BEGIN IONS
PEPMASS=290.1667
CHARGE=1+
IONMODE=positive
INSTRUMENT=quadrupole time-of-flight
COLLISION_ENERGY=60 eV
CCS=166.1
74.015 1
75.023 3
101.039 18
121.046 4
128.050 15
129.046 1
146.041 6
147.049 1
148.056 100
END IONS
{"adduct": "[M+H]+", "formula": "C16H20FN3O", "smiles": "CC1(C)CNCCN1C(=O)Cc1c[nH]c2cc(F)ccc12"}
